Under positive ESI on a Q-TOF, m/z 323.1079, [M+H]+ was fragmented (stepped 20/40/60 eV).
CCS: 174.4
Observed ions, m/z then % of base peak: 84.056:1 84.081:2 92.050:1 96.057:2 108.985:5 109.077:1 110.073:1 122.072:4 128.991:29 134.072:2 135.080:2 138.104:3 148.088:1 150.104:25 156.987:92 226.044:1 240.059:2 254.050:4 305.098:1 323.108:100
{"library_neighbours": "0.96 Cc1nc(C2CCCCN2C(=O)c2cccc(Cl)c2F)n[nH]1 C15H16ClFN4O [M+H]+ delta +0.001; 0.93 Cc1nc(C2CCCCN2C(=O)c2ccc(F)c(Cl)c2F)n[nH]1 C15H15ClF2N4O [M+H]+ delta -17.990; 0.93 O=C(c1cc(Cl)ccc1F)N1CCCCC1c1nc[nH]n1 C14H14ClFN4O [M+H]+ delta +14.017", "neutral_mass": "322.0997", "candidate_formulas": "C13H21ClFN2O2P (-2.2 ppm), C15H16ClFN4O (+3.0 ppm), C10H21F3N2O2S2 (+3.0 ppm); 68 CHNOPSFCl formulas within 10 ppm", "formula": "C15H16ClFN4O", "precursor_ion": "C15H17ClFN4O+", "smiles": "Cc1nc(C2CCCCN2C(=O)c2cc(Cl)ccc2F)n[nH]1"}
